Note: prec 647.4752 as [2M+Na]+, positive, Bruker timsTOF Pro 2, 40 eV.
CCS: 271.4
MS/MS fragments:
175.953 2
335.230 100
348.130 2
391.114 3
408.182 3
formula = C17H32N2O3
precursor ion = C34H64N4NaO6+
